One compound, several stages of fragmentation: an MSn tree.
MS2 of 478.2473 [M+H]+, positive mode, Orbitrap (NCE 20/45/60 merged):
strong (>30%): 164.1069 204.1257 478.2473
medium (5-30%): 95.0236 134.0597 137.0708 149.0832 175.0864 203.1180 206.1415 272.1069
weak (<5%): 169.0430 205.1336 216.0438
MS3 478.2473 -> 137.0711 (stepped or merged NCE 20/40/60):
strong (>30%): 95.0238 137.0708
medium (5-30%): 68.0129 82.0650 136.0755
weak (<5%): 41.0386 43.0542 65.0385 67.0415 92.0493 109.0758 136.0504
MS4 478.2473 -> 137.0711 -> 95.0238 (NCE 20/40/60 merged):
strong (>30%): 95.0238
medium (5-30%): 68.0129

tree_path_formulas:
C23H36N5O4S+ -(C16H27N3O3S)-> C7H9N2O+ -(C3H6)-> C4H3N2O+
Question: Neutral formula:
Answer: C23H35N5O4S
Question: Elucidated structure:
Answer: CCCCNC(=O)c1cn(CCC)nc1S(=O)(=O)N1CCN(c2ccccc2OCC)CC1
